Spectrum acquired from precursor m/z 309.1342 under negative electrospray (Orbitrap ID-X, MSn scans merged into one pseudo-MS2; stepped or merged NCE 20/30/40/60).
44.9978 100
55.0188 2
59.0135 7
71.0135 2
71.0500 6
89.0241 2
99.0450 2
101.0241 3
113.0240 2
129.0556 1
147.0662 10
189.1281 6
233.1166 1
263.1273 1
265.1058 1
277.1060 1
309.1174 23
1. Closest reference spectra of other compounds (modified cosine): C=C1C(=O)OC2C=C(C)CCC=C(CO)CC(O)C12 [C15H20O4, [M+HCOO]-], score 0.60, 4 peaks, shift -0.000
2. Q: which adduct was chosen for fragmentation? [M+HCOO]-
3. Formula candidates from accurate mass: C13H22F2OS (+0.2 ppm), C15H20O4 (-0.6 ppm), C10H21ClN4O2 (+2.6 ppm); 7 CHNOPSFCl formulas within 5 ppm
4. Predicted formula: C15H20O4
5. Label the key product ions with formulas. 189.1281 C13H17O-; 59.0135 C2H3O2-; 44.9978 CHO2-
6. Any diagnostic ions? 59.0135 = acetate or sugar cross-ring ion
7. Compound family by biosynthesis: Terpenoids; Sesquiterpenoids
8. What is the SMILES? C=C1CC2OC(=O)C(=C)C2C(O)C=C(C)CCC1O
9. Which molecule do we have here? tatridin B
